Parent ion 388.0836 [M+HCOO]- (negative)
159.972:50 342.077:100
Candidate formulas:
C15H19Cl2N3O2 (-0.1 ppm), C14H13N7O2S (+0.7 ppm), C8H18ClF4N5OS (-0.8 ppm), C12H18N5O3PS (-4.1 ppm), C9H13F4N7OS (+4.5 ppm); 44 CHNOPSFCl formulas within 5 ppm
Give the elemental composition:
C15H19Cl2N3O2
Main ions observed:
342.077 C15H18Cl2N3O2-
Which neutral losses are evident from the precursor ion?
CH2O2 (formic acid from the adduct) to 342.077
Ring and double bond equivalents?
7
Putative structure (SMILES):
O=C(Nc1ccc(Cl)c(Cl)c1)NC1CN(C2CCOCC2)C1
Which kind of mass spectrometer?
Orbitrap ID-X
Energy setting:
NCE 20%
